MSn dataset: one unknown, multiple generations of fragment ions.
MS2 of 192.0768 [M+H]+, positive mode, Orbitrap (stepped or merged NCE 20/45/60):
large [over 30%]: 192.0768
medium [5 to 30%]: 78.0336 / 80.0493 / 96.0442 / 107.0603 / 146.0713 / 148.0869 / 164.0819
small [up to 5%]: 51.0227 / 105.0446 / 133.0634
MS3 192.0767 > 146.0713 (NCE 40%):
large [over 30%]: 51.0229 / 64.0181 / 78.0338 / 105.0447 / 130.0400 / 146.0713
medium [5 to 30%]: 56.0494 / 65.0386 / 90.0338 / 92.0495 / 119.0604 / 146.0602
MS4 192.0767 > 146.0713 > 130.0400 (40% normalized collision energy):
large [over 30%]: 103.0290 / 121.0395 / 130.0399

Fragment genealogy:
C9H10N3O2+ -(CH2O2)-> C8H8N3+ -(CH4)-> C7H4N3+
1. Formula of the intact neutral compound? C9H9N3O2
2. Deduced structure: Cc1nn(C)c2ncc(C(=O)O)cc12
